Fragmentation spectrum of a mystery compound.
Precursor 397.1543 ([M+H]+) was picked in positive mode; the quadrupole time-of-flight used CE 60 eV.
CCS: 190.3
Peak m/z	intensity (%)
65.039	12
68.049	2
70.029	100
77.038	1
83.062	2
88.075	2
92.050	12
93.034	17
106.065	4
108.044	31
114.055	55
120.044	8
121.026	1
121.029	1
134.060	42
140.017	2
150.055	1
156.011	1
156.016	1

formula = C17H24N4O5S
smiles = CC(=O)Nc1ccc(S(=O)(=O)N2CCN(C(=O)N3CCOCC3)CC2)cc1
name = N-(4-{[4-(morpholine-4-carbonyl)piperazin-1-yl]sulfonyl}phenyl)acetamide
